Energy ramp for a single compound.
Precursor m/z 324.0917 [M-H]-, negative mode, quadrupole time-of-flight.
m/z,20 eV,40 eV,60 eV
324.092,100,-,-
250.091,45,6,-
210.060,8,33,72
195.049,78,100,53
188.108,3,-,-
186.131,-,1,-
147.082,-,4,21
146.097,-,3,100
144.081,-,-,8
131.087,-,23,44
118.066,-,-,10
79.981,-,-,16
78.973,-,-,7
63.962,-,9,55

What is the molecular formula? C15H19NO5S
Putative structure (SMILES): O=C(O)C1(NS(=O)(=O)c2ccc3c(c2)CCCC3)CCOC1
